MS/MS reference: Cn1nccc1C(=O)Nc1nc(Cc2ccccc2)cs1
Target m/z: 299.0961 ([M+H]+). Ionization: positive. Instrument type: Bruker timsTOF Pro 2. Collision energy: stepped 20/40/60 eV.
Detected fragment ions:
(299.0967 59) C15H15N4OS+;(281.0859 7) C15H13N4S+;(221.0497 2) C9H9N4OS+;(217.0438 21) C11H9N2OS+;(138.9967 15) C5H3N2OS+;(109.0400 100) C5H5N2O+;(83.0605 3) C4H7N2+;(70.9952 2)
